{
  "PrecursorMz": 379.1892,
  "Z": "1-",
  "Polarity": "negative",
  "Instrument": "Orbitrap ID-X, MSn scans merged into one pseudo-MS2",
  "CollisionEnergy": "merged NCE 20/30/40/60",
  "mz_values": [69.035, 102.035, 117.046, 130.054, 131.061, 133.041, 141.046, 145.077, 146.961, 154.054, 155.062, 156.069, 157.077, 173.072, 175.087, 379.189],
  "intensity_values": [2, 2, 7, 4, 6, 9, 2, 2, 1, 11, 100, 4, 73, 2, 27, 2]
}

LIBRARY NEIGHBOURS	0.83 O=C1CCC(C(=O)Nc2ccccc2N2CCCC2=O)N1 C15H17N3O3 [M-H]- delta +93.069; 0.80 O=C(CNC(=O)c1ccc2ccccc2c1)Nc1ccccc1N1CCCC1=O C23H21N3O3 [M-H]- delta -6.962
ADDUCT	[M-H]-
FORMULA	C20H24N6O2
SMILES	O=C(Nc1ccccc1N1CCCC1=O)NC1CCCN(c2ncccn2)C1
